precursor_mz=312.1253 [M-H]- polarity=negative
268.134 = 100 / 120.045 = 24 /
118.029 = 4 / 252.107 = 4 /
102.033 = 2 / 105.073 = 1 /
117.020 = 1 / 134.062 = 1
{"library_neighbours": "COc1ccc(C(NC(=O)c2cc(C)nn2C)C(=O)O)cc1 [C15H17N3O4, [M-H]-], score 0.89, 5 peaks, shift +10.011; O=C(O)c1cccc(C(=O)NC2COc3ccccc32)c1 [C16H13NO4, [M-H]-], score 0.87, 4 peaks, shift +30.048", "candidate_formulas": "C18H19NO4 (+3.7 ppm), C8H17F2N7O4 (+5.0 ppm), C8H23N7O2S2 (-9.2 ppm); 35 CHNOPSFCl formulas within 10 ppm", "formula": "C18H19NO4", "precursor_ion": "C18H18NO4-", "fragments": "268.134 C17H18NO2-; 120.045 C7H6NO-; 118.029 C7H4NO-", "smiles": "COc1ccc(C(NC(=O)c2cc(C)ccc2C)C(=O)O)cc1", "instrument": "Bruker timsTOF Pro 2", "collision_energy": "20/40/60 eV combined", "ccs": "267.1"}
